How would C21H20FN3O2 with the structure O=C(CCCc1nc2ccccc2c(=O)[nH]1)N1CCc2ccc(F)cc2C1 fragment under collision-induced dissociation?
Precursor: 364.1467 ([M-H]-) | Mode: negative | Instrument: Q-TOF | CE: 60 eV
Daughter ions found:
171.057 | 9; 159.057 | 100; 141.045 | 4; 117.046 | 6
